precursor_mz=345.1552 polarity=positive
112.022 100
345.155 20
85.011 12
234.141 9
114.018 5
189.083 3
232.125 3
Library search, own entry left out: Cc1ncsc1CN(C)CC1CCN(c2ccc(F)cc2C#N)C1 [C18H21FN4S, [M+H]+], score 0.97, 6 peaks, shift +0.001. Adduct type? [M+H]+. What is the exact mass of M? 344.1471. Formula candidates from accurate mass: C14H24ClF3N2O2 (+0.2 ppm), C18H21FN4S (+2.4 ppm), C13H24N6OS2 (+7.6 ppm); 61 CHNOPSFCl formulas within 10 ppm. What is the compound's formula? C18H21FN4S. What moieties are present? tertiary amine, aniline nitrogen, nitrile, benzene ring, pyrrolidine, thiazole, aryl fluoride. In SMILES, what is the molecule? Cc1ncsc1CN(C)CC1CCN(c2cccc(F)c2C#N)C1. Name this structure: 2-fluoro-6-[3-({methyl[(4-methyl-1,3-thiazol-5-yl)methyl]amino}methyl)pyrrolidin-1-yl]benzonitrile. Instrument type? Bruker timsTOF Pro 2. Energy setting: stepped 20/40/60 eV. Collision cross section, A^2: 176.2.
